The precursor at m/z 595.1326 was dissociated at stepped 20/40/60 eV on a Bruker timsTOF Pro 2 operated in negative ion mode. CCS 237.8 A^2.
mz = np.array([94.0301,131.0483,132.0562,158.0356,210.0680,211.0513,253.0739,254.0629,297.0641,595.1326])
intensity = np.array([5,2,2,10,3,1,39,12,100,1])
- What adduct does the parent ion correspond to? [2M-H]-
- Top-ranked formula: C14H10N4O4
- What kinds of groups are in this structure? amide; benzene ring; pyridine
- Report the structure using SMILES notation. n1cc(C(=O)Nc2ccc(-c3noc(=O)[nH]3)cc2)ccc1O
